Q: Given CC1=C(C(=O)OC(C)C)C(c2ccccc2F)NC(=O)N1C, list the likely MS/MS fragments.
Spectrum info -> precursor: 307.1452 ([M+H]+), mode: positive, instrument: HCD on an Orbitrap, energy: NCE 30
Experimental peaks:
[56.0494=41 142.0498=9(C6H8NO3+) 150.0349=27(C8H5FNO+) 204.0820=41(C12H11FNO+) 222.0927=100(C12H13FNO2+) 264.1394=9(C15H19FNO2+) 265.0985=20(C13H14FN2O3+)]
